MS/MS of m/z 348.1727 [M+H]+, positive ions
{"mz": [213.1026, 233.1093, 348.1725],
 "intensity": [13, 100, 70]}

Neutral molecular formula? C18H22FN3O3. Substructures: amide, tertiary amine, nitrile, benzene ring, morpholine, pyrrolidine. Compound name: 2-{2-[(2S,4R)-4-fluoro-2-(morpholine-4-carbonyl)pyrrolidin-1-yl]ethoxy}benzonitrile. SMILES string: O(CCN1CC(F)CC1C(=O)N1CCOCC1)c1ccccc1C#N. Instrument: Bruker timsTOF Pro 2. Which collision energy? 20 eV. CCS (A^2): 178.8.
